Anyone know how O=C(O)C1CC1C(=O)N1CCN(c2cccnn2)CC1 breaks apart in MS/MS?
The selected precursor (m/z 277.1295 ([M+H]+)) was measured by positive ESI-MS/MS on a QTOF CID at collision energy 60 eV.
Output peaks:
78.0348 11 C5H4N+
79.0296 8 C4H3N2+
81.0456 21 C4H5N2+
82.0534 6 C4H6N2+
83.0607 13 C4H7N2+
85.0292 8 C4H5O2+
93.0452 9 C5H5N2+
94.0534 7 C5H6N2+
95.0609 21 C5H7N2+
96.0559 39 C4H6N3+
105.0449 7 C6H5N2+
108.0564 10 C5H6N3+
120.0559 14 C6H6N3+
122.0718 100 C6H8N3+
134.0715 11 C7H8N3+
148.0873 28 C8H10N3+
